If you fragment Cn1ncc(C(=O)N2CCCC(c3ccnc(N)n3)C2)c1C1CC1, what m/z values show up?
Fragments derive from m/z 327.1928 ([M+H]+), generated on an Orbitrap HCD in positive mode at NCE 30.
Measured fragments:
- 121.076=214
- 149.071=1000
- 205.108=73
